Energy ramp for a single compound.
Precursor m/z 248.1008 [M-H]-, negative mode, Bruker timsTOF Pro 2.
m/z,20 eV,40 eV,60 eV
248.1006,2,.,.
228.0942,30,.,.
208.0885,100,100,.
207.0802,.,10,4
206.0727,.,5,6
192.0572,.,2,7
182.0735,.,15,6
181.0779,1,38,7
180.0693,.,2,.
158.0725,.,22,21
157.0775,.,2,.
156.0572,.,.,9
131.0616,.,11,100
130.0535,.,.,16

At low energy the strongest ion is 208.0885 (C13H10N3-), but at high energy 131.0616 (C8H7N2-) outgrows it.
- Key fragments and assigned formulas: 228.0942 C13H11FN3-, 208.0885 C13H10N3-, 182.0735 C11H8N3-, 181.0779 C12H9N2-, 158.0725 C9H8N3-, 131.0616 C8H7N2-, 130.0535 C8H6N2-
- Identify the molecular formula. C13H13F2N3
- Elucidated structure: Cc1ccc2ncnc(NC3CC(F)(F)C3)c2c1
